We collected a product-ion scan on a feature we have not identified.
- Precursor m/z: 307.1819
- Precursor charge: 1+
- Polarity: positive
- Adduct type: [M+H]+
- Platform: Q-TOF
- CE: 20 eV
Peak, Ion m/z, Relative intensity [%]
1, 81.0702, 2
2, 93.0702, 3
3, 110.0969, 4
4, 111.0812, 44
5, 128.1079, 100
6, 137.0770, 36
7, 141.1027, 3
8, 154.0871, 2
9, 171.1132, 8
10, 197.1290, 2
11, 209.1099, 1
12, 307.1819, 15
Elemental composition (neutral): C17H23FN2O2
Contained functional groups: urea, benzene ring, aryl fluoride
Translate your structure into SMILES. Cc1cc(F)ccc1C(C)NC(=O)NC1CC12CCOCC2
